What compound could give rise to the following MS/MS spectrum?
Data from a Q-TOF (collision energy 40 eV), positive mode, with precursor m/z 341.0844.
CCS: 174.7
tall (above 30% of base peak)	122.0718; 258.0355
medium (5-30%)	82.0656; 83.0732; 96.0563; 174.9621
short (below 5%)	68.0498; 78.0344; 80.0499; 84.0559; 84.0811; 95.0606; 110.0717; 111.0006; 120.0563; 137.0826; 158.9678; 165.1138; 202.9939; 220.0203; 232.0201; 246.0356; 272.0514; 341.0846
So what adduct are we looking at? [M+H]+. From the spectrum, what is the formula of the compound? C14H17ClN4O2S. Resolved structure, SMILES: c1nc2n(n1)CC(NCCS(=O)(=O)c1ccc(Cl)cc1)CC2.
